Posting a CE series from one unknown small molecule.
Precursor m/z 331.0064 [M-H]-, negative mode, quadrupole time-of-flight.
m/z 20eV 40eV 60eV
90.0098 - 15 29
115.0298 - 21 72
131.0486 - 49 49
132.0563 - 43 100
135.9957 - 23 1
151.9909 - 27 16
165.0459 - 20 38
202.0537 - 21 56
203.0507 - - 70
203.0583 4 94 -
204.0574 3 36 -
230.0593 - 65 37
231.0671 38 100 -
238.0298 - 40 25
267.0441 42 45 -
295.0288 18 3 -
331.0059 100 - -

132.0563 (C7H6N3-) becomes the base peak at high energy, while 331.0059 (C14H8ClN4O2S-) holds that role at low energy.
Question: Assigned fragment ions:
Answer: 295.0288 C14H7N4O2S-, 135.9957 C7H3ClN-, 132.0563 C7H6N3-, 115.0298 C7H3N2-
Question: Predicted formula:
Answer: C14H9ClN4O2S
Question: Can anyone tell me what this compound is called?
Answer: 2-chloro-4-cyano-N-(1H-indazol-4-yl)benzene-1-sulfonamide
Question: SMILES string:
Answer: c1cc(S(=O)(=O)Nc2cccc3[nH]ncc23)c(Cl)cc1C#N
